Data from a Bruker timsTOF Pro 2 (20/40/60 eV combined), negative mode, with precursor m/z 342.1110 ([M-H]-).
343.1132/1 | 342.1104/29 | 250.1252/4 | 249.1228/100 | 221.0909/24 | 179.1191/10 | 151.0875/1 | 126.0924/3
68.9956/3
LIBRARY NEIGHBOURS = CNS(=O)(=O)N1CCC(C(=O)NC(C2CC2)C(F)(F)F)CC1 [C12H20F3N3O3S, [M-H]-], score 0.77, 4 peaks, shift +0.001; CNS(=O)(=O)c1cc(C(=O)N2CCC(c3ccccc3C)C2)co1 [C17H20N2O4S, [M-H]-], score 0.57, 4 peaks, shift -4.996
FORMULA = C12H20F3N3O3S
FRAGMENTS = 249.1228 C11H16F3N2O-; 221.0909 C9H12F3N2O-; 179.1191 C10H15N2O-; 68.9956 CF3-
SMILES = CNS(=O)(=O)N1CCC(C(=O)NC2(C(F)(F)F)CCC2)CC1
